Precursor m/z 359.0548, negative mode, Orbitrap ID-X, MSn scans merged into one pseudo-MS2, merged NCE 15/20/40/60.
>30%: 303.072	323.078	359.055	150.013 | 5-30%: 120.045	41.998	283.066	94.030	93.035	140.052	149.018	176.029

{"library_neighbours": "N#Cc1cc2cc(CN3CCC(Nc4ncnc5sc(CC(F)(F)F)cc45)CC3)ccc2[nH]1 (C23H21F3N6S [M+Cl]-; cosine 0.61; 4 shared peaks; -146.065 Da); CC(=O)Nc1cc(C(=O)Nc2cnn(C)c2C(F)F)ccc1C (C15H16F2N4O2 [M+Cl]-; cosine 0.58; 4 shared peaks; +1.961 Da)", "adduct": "[M+Cl]-", "formula": "C14H14F2N4OS", "fragments": "323.078 C14H13F2N4OS-; 303.072 C14H12FN4OS-; 283.066 C14H11N4OS-; 140.052 C7H7FNO-; 120.045 C7H6NO-; 94.030 C5H4NO-; 93.035 C6H5O-; 41.998 CNO-", "diagnostic_ions": "41.998 = cyanate", "smiles": "O=C(NC1CN(c2ncnc3ccsc23)C1)C1CC(F)(F)C1"}
